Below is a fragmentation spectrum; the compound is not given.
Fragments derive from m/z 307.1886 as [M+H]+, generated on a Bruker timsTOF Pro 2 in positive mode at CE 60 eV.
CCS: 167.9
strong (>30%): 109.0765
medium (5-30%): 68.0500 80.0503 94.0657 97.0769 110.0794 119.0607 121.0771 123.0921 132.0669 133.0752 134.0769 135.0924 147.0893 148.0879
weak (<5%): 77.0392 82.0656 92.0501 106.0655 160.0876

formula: C14H22N6O2
smiles: Cc1nn(C)cc1C1OCCC1NCc1nc(N(C)C)no1
